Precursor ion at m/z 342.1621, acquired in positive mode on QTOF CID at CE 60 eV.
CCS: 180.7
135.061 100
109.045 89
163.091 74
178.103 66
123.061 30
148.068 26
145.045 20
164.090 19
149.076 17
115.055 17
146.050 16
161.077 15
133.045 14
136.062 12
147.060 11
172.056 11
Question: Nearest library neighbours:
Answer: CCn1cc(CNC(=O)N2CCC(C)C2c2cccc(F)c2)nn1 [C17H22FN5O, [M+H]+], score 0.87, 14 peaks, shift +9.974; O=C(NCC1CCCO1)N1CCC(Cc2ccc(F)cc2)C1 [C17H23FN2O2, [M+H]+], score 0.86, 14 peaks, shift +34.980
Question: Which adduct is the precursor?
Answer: [M+H]+
Question: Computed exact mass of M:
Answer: 341.1540
Question: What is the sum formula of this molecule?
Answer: C19H20FN3O2
Question: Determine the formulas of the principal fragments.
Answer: 178.103 C11H13FN+, 163.091 C11H12F+, 149.076 C10H10F+, 148.068 C10H9F+, 145.045 C10H6F+, 135.061 C9H8F+, 123.061 C8H8F+, 109.045 C7H6F+
Question: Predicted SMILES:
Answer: CNC(=O)c1ccc(C(=O)N2CCC(C)C2c2cccc(F)c2)cn1
Question: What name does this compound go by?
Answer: 5-[2-(3-fluorophenyl)-3-methylpyrrolidine-1-carbonyl]-N-methylpyridine-2-carboxamide
